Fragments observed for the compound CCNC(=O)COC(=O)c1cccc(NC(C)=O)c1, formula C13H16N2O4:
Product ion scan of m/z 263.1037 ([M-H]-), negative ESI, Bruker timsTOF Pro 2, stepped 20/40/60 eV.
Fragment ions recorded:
90.035:4 = C6H4N-
91.042:2
92.051:15 = C6H6N-
118.030:2 = C7H4NO-
133.053:7 = C8H7NO-
134.061:61 = C8H8NO-
136.040:5 = C7H6NO2-
163.087:3 = C9H11N2O-
178.051:100 = C9H8NO3-
205.099:5 = C11H13N2O2-
263.102:5 = C13H15N2O4-
